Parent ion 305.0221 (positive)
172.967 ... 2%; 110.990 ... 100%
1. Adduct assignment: [M+H]+
2. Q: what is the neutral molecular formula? C14H9FN2OS2
3. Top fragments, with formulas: 110.990 C5H3OS+
4. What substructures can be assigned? amide, benzene ring, thiophene, thiazole, aryl fluoride
5. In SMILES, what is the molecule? O=C(Nc1nc(-c2ccc(F)cc2)cs1)c1cccs1
6. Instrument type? Orbitrap ID-X
7. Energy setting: NCE 60
